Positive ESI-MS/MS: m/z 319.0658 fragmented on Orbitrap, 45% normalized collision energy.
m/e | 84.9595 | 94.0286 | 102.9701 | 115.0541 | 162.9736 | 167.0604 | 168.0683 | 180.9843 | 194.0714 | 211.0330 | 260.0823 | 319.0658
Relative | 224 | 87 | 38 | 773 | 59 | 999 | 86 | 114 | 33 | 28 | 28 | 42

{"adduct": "[M+H-H2O]+", "formula": "C16H17ClN2O2S", "fragments": "115.0541 C9H7+"}
